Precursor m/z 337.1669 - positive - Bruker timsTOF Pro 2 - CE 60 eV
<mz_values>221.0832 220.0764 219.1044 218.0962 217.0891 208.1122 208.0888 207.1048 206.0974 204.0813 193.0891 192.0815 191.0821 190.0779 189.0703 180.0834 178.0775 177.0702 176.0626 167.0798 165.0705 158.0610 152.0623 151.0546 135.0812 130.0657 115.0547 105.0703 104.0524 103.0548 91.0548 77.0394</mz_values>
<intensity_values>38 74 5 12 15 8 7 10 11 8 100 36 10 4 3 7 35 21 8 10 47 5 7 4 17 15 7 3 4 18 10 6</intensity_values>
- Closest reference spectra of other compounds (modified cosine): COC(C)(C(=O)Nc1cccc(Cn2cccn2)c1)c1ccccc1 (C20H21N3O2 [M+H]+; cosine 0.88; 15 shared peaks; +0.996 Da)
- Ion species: [M+H]+
- Formula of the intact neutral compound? C19H20N4O2
- Composition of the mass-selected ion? C19H21N4O2+
- What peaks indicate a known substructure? 91.0548 = benzyl/tropylium
- Structure, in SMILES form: COC(C)(C(=O)Nc1cccc(Cn2cncn2)c1)c1ccccc1
- Chemical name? 2-methoxy-2-phenyl-N-{3-[(1H-1,2,4-triazol-1-yl)methyl]phenyl}propanamide
